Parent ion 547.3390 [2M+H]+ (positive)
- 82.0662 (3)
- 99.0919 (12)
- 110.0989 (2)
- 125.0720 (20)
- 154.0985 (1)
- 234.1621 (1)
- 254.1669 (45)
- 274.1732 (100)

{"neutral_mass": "273.1653", "formula": "C13H21F2N3O", "fragments": "99.0919 C5H11N2+", "smiles": "C12CNC(C1)CN2C(=O)NCCC1CCCC1(F)F", "name": "(1S,4S)-N-[2-(2,2-difluorocyclopentyl)ethyl]-2,5-diazabicyclo[2.2.1]heptane-2-carboxamide", "instrument": "Bruker timsTOF Pro 2", "collision_energy": "40 eV", "ccs": "229.8"}
